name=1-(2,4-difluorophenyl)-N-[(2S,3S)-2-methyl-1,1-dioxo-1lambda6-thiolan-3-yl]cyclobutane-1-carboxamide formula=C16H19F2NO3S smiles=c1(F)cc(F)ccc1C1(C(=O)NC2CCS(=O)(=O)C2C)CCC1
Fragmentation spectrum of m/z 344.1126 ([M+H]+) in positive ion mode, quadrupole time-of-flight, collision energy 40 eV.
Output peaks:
127.036 53 C7H5F2+
139.036 26 C8H5F2+
147.061 5 C10H8F+
152.044 3 C9H6F2+
165.052 3 C10H7F2+
167.067 100 C10H9F2+
